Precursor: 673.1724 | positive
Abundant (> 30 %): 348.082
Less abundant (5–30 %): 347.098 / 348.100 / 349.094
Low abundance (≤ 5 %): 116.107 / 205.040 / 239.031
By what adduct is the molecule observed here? [2M+Na]+
Neutral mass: 325.0919
Which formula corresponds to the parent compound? C14H19N3O2S2
Deduced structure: CCCNC(=O)C(C)SCc1cc(=O)n2c(C)csc2n1
MS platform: Bruker timsTOF Pro 2
Collision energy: 60 eV
Collision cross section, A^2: 242.2
